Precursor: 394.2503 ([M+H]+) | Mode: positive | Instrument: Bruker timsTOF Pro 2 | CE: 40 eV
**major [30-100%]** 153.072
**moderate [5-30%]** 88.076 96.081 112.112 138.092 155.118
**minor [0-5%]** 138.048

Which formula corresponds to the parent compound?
C21H32FN3O3
List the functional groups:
methoxy; tertiary amine; urea; benzene ring; piperidine; morpholine; aryl fluoride
Structure, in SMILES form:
C1(CC)(N2CCOCC2)CCN(C(=O)NC(C)c2ccc(OC)c(F)c2)CC1
What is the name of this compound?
4-ethyl-N-[1-(3-fluoro-4-methoxyphenyl)ethyl]-4-(morpholin-4-yl)piperidine-1-carboxamide
